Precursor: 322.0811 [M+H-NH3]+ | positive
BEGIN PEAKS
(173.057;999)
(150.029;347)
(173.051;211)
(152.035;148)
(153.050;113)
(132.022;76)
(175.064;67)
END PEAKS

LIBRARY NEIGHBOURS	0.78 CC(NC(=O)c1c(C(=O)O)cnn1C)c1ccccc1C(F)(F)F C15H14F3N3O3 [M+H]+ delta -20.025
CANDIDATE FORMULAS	C15H13F3N4O2 (+3.9 ppm), C14H24Cl2N2OS (+5.1 ppm), C13H21F2N2O2PS (-7.6 ppm); 84 CHNOPSFCl formulas within 10 ppm
FORMULA	C15H13F3N4O2
FRAGMENTS	173.057 C9H8F3+, 153.050 C9H7F2+, 150.029 C6H4N3O2+
RDBE	10
SMILES	CC(NC(=O)c1nccnc1C(N)=O)c1ccccc1C(F)(F)F
NAME	N2-{1-[2-(trifluoromethyl)phenyl]ethyl}pyrazine-2,3-dicarboxamide
INSTRUMENT	Bruker timsTOF Pro 2
COLLISION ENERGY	20 eV
CCS	164.4
